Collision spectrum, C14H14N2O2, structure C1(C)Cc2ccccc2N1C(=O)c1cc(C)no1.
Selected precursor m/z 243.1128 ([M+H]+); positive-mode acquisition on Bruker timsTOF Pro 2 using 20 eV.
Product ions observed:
(243.113, 100) [C14H15N2O2+] (133.089, 21) [C9H11N+] (82.029, 17) [C4H4NO+] (110.024, 15) [C5H4NO2+] (160.076, 14) [C10H10NO+] (132.081, 9) [C9H10N+] (118.066, 9) [C8H8N+] (225.103, 6) [C14H13N2O+]
Collision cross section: 152.1
